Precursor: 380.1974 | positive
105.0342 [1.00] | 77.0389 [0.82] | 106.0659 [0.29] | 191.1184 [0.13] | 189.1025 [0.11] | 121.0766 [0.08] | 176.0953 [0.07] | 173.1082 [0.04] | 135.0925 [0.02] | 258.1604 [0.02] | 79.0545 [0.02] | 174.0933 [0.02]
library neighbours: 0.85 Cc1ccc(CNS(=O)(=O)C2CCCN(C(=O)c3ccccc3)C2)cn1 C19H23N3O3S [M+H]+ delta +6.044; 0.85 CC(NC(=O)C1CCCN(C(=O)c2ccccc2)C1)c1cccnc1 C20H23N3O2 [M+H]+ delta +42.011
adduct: [M+H]+
neutral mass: 379.1896
candidate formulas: C22H25N3O3 (+1.4 ppm), C14H26F5N3O3 (+1.8 ppm), C20H24F3N3O (+7.8 ppm); 59 CHNOPSFCl formulas within 10 ppm
formula: C22H25N3O3
groups: amide, lactam, benzene ring
smiles: O=C1CCCN1c1ccc(NC(=O)CCCNC(=O)c2ccccc2)cc1C
instrument: Bruker timsTOF Pro 2
collision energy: 60 eV
ccs: 183.8
